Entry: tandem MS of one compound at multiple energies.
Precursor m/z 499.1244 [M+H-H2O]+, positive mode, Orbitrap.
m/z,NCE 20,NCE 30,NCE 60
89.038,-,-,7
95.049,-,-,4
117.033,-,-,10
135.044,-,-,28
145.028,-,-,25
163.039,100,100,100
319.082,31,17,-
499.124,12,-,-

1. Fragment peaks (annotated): 319.082 C16H15O7+; 163.039 C9H7O3+; 145.028 C9H5O2+; 135.044 C8H7O2+
2. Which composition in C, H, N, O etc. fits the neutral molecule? C25H24O12
3. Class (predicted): Alcohols and polyols
4. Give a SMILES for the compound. O=C(C=Cc1ccc(O)c(O)c1)OC1CC(O)(C(=O)O)CC(OC(=O)C=Cc2ccc(O)c(O)c2)C1O
5. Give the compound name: Dicaffeoylquinic acid
6. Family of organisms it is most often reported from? Asteraceae
